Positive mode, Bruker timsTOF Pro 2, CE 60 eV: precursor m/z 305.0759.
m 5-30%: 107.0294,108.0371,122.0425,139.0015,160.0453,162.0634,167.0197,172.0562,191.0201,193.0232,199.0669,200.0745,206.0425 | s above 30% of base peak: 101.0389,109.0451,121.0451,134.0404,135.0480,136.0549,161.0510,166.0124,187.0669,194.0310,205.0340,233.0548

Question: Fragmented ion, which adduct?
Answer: [M+H]+
Question: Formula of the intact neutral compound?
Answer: C15H13FN2O2S
Question: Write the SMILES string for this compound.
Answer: CCOC(=O)c1sc2nc(-c3ccc(F)cc3)cn2c1C
